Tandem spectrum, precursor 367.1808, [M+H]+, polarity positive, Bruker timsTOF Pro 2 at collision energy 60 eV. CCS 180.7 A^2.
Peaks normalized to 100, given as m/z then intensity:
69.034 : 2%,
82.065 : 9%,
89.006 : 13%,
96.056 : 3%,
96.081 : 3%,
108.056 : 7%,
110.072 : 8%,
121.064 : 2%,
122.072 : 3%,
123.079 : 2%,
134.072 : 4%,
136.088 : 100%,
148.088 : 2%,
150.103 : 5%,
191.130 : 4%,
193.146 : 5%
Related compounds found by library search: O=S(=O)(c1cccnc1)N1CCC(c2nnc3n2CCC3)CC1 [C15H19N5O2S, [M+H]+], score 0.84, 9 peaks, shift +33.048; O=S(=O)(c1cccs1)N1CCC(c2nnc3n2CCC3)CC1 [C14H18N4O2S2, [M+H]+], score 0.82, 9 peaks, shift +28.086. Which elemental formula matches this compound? C17H26N4O3S. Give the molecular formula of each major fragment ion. 193.146 C10H17N4+, 150.103 C8H12N3+, 136.088 C7H10N3+, 134.072 C7H8N3+, 110.072 C5H8N3+, 108.056 C5H6N3+, 89.006 C3H5OS+, 82.065 C5H8N+. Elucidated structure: CC(C)(C(=O)N1CCC(c2nncn2C2CC2)CC1)S(=O)(=O)C1CC1.
